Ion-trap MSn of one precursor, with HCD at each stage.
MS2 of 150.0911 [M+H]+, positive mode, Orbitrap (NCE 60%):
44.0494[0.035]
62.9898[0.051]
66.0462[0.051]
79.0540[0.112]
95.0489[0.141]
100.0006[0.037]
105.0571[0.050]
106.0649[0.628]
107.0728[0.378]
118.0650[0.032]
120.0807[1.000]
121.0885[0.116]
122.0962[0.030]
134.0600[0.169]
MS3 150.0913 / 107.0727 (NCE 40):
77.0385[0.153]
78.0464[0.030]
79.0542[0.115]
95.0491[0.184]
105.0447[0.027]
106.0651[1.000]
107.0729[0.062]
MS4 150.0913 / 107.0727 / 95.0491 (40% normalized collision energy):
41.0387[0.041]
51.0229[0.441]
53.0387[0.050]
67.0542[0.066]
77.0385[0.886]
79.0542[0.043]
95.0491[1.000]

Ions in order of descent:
C9H12NO+, minus C2H3O gives C7H9N+
Formula: C9H11NO
Class: Benzoyl derivatives
Name: 4-(DIMETHYLAMINO)BENZALDEHYDE
Smiles: O=Cc1ccc(N(C)C)cc1
